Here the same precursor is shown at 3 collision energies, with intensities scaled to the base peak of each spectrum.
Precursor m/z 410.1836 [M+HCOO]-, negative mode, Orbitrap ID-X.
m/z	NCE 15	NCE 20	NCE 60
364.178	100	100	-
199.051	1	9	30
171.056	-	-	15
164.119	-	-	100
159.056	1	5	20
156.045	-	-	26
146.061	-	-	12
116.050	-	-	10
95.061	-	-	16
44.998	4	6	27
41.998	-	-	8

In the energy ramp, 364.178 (C20H22N5O2-) starts as the base peak and 164.119 (C9H14N3-) ends as it.
Q: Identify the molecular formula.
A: C20H23N5O2
Q: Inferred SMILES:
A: c1ccc2c(C(N)=O)cn(CC(=O)N3CCCC(c4cc(C)[nH]n4)C3)c2c1
